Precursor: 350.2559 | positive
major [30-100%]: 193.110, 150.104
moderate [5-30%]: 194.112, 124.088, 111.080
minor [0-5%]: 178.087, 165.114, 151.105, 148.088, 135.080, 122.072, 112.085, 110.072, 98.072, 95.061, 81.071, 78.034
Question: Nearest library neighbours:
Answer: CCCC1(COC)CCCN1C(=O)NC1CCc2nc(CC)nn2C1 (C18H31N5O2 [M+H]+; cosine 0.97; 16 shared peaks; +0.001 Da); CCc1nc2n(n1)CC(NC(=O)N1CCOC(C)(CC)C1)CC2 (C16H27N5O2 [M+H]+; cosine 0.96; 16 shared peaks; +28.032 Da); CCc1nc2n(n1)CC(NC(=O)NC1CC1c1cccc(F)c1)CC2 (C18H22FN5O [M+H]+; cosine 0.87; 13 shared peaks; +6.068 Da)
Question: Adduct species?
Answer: [M+H]+
Question: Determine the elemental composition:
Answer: C18H31N5O2
Question: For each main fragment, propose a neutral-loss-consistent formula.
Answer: 193.110 C9H13N4O+; 150.104 C8H12N3+; 148.088 C8H10N3+; 124.088 C6H10N3+; 111.080 C7H11O+
Question: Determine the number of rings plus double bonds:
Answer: 6
Question: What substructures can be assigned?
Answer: alcohol, urea
Question: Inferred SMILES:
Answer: CCc1nc2n(n1)CC(NC(=O)NCC(C)(O)C1CCCCC1)CC2
Question: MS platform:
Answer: Bruker timsTOF Pro 2
Question: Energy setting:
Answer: 60 eV
Question: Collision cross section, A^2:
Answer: 192.3
